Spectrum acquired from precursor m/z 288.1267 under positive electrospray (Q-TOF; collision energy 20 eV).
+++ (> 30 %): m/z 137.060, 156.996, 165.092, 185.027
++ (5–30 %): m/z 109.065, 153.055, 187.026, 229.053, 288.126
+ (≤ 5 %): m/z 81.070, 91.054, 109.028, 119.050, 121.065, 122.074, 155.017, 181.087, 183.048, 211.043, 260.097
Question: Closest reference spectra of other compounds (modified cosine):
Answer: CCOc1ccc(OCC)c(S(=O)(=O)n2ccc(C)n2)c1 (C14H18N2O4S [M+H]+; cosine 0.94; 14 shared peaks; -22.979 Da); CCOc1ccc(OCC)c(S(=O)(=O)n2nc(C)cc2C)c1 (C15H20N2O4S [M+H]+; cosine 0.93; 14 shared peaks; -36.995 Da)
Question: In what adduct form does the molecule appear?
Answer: [M+H]+
Question: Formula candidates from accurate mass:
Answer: C13H21NO4S (+1.0 ppm), C12H19FN3O2P (-1.6 ppm), C11H18FN5OS (-7.6 ppm), C13H18FNO5 (+8.8 ppm), C9H23ClN3O3P (+10.0 ppm); 28 CHNOPSFCl formulas within 10 ppm
Question: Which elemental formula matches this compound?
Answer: C13H21NO4S
Question: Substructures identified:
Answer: sulfonamide; benzene ring
Question: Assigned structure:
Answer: CCCNS(=O)(=O)c1cc(OCC)ccc1OCC
